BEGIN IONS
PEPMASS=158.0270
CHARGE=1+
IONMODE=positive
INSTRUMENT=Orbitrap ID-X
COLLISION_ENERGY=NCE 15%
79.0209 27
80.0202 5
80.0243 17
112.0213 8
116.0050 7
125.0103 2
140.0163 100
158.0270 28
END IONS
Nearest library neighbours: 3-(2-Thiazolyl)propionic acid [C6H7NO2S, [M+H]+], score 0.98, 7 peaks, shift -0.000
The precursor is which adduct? [M+H]+
Candidate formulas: C6H7NO2S (-0.2 ppm), C4HF2N5 (-1.8 ppm)
What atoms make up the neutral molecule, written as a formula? C6H7NO2S
Groups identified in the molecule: carboxylic acid; thiazole
Inferred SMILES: O=C(O)CCc1cscn1
Common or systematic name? 3-(1,3-thiazol-4-yl)propanoic acid
